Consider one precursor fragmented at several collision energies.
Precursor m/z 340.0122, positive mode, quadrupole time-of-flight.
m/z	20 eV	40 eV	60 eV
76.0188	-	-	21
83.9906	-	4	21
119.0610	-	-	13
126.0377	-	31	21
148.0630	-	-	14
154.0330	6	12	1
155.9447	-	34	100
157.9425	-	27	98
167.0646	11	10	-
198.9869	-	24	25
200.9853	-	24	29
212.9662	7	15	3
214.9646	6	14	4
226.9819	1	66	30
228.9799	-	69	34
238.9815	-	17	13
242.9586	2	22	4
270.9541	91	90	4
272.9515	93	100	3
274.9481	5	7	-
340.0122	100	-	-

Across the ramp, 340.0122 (C13H15BrN3OS+) is the base peak at the low end and 155.9447 (C5H3BrN+) at the high end.
ADDUCT: [M+H]+
FORMULA: C13H14BrN3OS
SMILES: CC(C)c1ncc(C(=O)N(C)c2ccc(Br)cn2)s1
